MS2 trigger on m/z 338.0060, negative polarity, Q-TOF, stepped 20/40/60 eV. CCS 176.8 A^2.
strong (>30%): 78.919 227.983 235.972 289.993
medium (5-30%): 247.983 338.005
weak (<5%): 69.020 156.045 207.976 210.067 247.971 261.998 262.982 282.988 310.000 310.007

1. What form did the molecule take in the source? [M-H]-
2. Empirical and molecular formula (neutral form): C12H11BrFN5O
3. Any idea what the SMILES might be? O=C(Cn1cnnn1)N1CCc2cc(Br)cc(F)c2C1
